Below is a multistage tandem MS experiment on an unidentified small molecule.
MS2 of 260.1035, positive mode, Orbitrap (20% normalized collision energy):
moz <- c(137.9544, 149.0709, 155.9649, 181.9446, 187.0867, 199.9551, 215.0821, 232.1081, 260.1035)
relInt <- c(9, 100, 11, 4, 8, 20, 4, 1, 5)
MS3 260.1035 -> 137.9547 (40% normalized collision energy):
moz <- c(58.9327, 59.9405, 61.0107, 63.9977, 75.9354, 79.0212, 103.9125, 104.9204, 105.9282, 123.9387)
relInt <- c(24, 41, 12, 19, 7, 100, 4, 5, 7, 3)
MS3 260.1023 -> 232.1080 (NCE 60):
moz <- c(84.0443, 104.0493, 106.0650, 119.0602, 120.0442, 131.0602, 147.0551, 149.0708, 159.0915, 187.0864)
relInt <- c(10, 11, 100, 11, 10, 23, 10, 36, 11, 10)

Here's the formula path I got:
C13H14N3O3+ -(CO)-> C12H14N3O2+
Anyone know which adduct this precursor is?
[M+H]+
Which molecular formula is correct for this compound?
C13H13N3O3
Identify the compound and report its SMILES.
Nc1cccc2c1CN(C1CCC(=O)NC1=O)C2=O
What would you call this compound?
Lenalidomide
